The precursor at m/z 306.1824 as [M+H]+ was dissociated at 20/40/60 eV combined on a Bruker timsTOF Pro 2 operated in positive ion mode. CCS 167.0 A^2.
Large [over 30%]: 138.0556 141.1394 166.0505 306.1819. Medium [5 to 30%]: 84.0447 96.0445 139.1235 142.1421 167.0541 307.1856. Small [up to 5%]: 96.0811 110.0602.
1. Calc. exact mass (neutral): 305.1739
2. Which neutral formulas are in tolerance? C14H28NO4P (-1.5 ppm), C16H23N3O3 (+3.9 ppm), C21H23NO (-9.3 ppm); 17 CHNOPSFCl formulas within 10 ppm
3. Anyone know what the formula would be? C16H23N3O3
4. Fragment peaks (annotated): 166.0505 C8H8NO3+, 141.1394 C8H17N2+, 138.0556 C7H8NO2+, 96.0445 C5H6NO+, 84.0447 C4H6NO+
5. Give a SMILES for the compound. Cc1cc(O)cc(=O)n1CC(=O)N1CC2CN(C)CC2(C)C1
